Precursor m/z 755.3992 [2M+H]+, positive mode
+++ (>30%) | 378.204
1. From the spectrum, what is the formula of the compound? C20H23N7O
2. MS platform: Bruker timsTOF Pro 2
3. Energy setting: 20 eV
4. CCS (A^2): 271.8
